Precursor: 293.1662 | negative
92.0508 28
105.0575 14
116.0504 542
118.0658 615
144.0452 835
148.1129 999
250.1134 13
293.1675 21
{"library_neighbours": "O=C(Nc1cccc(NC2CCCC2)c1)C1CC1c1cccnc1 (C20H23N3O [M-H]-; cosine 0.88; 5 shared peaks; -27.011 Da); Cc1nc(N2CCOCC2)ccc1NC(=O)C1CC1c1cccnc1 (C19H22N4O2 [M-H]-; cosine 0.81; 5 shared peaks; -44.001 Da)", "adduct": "[M-H]-", "candidate_formulas": "C19H22N2O (+0.9 ppm), C9H20F2N8O (+2.3 ppm), C17H27O2P (-4.7 ppm), C15H28ClFO2 (-9.2 ppm); 15 CHNOPSFCl formulas within 10 ppm", "formula": "C19H22N2O", "smiles": "CCCCc1ccc(NC(=O)C2CC2c2cccnc2)cc1", "instrument": "Bruker timsTOF Pro 2", "collision_energy": "40 eV", "ccs": "186.8"}
